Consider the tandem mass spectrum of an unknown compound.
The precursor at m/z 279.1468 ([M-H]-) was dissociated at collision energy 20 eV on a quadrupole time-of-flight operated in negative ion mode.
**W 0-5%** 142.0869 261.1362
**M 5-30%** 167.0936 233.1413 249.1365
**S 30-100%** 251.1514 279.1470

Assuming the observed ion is [M-H]-, M is 279.1468 + 1.0073 = 280.1541 Da.
11 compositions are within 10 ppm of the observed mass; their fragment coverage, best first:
C13H20N4O3 +1.9 ppm, 92%
C13H28O2S2 +3.6 ppm, 84%
C8H21ClN8O +5.0 ppm, 61%
Most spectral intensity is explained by C13H20N4O3; it sits at +1.9 ppm with RDBE 6.
Observed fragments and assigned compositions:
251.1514 C12H19N4O2-, loss of carbon monoxide (CO)
249.1365 C12H17N4O2-, loss of formaldehyde (CH2O)
233.1413 C12H17N4O-, loss of CH2O2
167.0936 C7H11N4O-, loss of C6H8O2
Output: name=2-(3-hydroxy-2-oxoazepan-1-yl)-N-[(1-methyl-1H-pyrazol-5-yl)methyl]acetamide; formula=C13H20N4O3; smiles=Cn1nccc1CNC(=O)CN1CCCCC(O)C1=O
